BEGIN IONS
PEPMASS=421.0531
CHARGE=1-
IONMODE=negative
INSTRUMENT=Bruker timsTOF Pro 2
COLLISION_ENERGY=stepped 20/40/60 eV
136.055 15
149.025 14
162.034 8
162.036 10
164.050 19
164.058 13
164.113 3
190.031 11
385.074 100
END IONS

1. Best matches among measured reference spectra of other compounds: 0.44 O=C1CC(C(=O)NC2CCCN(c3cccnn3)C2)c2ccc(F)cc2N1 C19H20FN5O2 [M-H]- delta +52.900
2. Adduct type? [M+Cl]-
3. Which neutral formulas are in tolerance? C20H16ClFN2O3 (+0.9 ppm), C11H20FN4O6PS (+3.1 ppm), C9H18ClF3N4O7 (+5.4 ppm); 190 CHNOPSFCl formulas within 10 ppm
4. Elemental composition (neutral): C20H16ClFN2O3
5. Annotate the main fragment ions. 385.074 C20H15ClFN2O3-, 190.031 C10H5FNO2-, 162.036 C9H5FNO-
6. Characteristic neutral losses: ClH (hydrogen chloride) to 385.074
7. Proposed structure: O=C1CC(C(=O)NC(C)c2cc3cc(Cl)ccc3o2)c2ccc(F)cc2N1
